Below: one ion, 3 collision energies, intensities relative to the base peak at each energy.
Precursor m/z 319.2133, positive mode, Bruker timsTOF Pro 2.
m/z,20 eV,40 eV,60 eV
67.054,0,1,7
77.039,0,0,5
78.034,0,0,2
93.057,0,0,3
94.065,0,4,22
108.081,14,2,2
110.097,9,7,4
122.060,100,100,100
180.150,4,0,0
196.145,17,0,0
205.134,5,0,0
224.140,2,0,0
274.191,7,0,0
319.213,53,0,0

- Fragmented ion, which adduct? [M+H]+
- Identify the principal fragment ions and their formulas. 196.145 C10H18N3O+, 122.060 C7H8NO+, 108.081 C7H10N+, 94.065 C6H8N+
- Formula: C17H26N4O2
- Putative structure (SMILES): Cc1ccc(C(=O)N2CCC(N3CCCC3C(N)=O)CC2)n1C
